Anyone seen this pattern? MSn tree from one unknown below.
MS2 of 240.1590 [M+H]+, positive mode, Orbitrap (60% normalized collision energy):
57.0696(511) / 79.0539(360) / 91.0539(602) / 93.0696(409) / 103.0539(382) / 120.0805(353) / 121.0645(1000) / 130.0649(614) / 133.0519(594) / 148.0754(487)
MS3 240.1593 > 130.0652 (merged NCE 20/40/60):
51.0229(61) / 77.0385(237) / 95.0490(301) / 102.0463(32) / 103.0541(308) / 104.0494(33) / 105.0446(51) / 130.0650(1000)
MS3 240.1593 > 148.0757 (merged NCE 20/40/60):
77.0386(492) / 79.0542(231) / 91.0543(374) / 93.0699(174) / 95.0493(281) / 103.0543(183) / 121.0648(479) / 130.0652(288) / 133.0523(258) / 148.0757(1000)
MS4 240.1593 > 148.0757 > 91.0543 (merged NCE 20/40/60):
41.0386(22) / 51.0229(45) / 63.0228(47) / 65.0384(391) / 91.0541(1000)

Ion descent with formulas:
C13H22NO3+ -(C4H14O3)-> C9H8N+
C13H22NO3+ -(C4H12O2)-> C9H10NO+ -(C2H3NO)-> C7H7+
- Which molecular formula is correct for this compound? C13H21NO3
- Compound: Salbutamol
- Inferred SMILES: CC(C)(C)NCC(O)c1ccc(O)c(CO)c1
